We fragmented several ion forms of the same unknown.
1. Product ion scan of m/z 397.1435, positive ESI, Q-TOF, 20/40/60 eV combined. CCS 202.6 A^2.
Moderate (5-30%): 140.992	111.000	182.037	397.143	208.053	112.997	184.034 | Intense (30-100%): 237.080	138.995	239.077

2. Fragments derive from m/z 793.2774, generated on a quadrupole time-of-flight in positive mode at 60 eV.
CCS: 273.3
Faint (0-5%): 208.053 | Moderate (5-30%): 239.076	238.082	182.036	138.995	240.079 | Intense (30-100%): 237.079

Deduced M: 396.1362 from 397.1435 as [M+H]+, 396.1351 from 793.2774 as [2M+H]+.
Question: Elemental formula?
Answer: C21H21ClN4O2
Question: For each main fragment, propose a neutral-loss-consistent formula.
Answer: from the [M+H]+ precursor, 237.080 C12H14ClN2O+; 208.053 C11H11ClNO+; 182.037 C9H9ClNO+; 138.995 C7H4ClO+; 111.000 C6H4Cl+
Question: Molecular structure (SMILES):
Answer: Cc1ccccc1-c1nnc(CN2CCN(C(=O)c3cccc(Cl)c3)CC2)o1
